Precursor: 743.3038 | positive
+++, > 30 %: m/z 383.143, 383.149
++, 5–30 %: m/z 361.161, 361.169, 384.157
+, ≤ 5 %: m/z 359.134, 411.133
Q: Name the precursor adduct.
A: [2M+Na]+
Q: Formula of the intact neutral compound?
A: C21H20N4O2
Q: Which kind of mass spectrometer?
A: Bruker timsTOF Pro 2
Q: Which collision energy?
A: 40 eV
Q: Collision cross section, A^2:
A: 261.3
